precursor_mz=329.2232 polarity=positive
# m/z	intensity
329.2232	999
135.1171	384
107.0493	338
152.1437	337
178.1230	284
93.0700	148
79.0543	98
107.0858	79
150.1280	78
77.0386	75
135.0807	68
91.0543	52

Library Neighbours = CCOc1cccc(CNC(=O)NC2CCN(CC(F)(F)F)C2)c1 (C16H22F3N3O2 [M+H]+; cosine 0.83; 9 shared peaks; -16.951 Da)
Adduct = [M+H]+
Candidate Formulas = C15H31F3N2S (-0.2 ppm), C13H28N8S (+0.5 ppm), C11H30FN6O2P (+2.2 ppm), C18H33O3P (-2.5 ppm), C20H28N2O2 (+2.6 ppm); 19 CHNOPSFCl formulas within 10 ppm
Formula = C20H28N2O2
Precursor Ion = C20H29N2O2+
Fragments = 152.1437 C10H18N+; 135.1171 C10H15+; 107.0493 C7H7O+
Smiles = CC(Cc1ccc(O)cc1)NC(=O)N1CC2CC3CC(C2)CC1C3
Instrument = Bruker timsTOF Pro 2
Collision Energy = 20/40/60 eV combined
Ccs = 180.5
